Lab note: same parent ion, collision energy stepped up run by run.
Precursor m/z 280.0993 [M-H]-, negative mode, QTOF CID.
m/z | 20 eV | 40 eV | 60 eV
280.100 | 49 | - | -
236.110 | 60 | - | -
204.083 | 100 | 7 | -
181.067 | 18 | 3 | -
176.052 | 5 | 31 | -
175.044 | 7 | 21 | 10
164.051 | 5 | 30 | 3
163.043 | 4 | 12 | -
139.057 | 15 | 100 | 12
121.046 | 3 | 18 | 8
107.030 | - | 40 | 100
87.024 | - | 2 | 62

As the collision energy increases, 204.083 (C12H11FNO-) gives way to 107.030 (C7H4F-) as the dominant ion.
1. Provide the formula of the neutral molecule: C14H16FNO4
2. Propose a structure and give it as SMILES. COCc1cc(C(=O)N(CC(=O)O)C2CC2)ccc1F
